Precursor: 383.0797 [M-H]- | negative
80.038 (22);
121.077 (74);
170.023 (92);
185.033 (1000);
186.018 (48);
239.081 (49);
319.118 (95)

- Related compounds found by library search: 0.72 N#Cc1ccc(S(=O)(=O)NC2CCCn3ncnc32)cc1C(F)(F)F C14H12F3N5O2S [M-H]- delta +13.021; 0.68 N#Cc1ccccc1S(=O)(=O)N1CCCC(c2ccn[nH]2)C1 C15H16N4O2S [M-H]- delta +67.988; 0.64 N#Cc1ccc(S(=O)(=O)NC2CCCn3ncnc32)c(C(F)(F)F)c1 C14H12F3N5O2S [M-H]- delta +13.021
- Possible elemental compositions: C14H18F2O10 (+0.5 ppm), C16H15F3N4O2S (+0.5 ppm), C12H19Cl2FN6O3 (-2.6 ppm), C11H18F2N6O3S2 (+5.2 ppm), C21H15ClF2N2O (+7.5 ppm); 184 CHNOPSFCl formulas within 10 ppm
- What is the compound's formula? C16H15F3N4O2S
- Peak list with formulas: 170.023 C8H3F3N-; 121.077 C7H9N2-
- Putative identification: 4-cyano-N-({5H,6H,7H,8H-imidazo[1,2-a]pyridin-7-yl}methyl)-3-(trifluoromethyl)benzene-1-sulfonamide
- Suggested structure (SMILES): N#Cc1ccc(S(=O)(=O)NCC2CCn3ccnc3C2)cc1C(F)(F)F
- Which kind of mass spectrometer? Bruker timsTOF Pro 2
- Energy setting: 40 eV
- Collision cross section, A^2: 184.7
